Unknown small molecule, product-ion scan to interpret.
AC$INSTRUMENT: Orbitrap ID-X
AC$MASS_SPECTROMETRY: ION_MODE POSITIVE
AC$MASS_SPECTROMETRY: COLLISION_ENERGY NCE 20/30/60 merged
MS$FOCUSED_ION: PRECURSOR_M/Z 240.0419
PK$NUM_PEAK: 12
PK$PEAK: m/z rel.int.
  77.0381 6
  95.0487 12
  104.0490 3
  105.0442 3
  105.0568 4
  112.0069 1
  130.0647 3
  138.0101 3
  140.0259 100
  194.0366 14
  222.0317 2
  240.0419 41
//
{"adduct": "[M+H]+", "formula": "C11H10ClNO3", "smiles": "O=C1CC(C(=O)O)CN1c1ccccc1Cl"}
